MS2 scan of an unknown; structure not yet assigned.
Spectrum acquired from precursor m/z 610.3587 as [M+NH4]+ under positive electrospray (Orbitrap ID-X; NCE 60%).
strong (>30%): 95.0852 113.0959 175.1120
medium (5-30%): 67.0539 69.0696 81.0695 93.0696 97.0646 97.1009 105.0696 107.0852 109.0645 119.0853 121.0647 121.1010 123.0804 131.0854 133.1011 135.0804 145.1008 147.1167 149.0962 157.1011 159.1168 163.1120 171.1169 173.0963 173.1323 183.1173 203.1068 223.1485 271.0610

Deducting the [M+NH4]+ adduct from the precursor gives 610.3587 - 18.0338 = 592.3249 Da.
5 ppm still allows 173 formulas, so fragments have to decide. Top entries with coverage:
C32H48O10 +0.2 ppm, 98%
C35H51Cl2FO2 -0.2 ppm, 98%
C27H45N8O5P -0.3 ppm, 98%
C26H41FN10O5 +0.6 ppm, 98%
C28H45ClN8O4 -0.6 ppm, 98%
Equal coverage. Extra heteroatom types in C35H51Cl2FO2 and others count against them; C32H48O10 stands (+0.2 ppm, RDBE 9).
Main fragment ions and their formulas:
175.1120 C12H15O+, loss of C20H37NO9
119.0853 C9H11+, loss of C23H41NO10
113.0959 C7H13O+, loss of C25H39NO9
95.0852 C7H11+, loss of C25H41NO10
69.0696 C5H9+, loss of C27H43NO10; prenyl cation
Structural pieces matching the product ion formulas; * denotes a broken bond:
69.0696 *CCC(*)(C)C
So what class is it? Triterpenoids
Answer: C32H48O10, CC(C)(C(=O)O)C1=CCC2C(C)(C(=O)CC3(C)C(C(C)(O)C(=O)CCC(C)(C)OC(C)=O)C(O)CC23C)C1CC(=O)O
